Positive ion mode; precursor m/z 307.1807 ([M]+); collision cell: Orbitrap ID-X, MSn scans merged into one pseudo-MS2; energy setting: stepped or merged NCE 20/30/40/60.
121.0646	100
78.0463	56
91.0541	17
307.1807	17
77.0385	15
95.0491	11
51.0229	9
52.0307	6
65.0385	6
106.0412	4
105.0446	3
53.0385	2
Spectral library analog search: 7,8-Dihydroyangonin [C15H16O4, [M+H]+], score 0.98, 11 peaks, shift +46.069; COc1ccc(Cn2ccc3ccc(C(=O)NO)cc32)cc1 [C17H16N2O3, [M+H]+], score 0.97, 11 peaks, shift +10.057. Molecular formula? C20H23N2O+. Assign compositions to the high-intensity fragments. 121.0646 C8H9O+, 95.0491 C6H7O+, 91.0541 C7H7+, 78.0463 C6H6+, 77.0385 C6H5+. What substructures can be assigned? methoxy; benzene ring; imidazole. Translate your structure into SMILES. COc1cccc(C[n+]2cn(Cc3ccccc3)c(C)c2C)c1. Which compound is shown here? Lepidiline C.
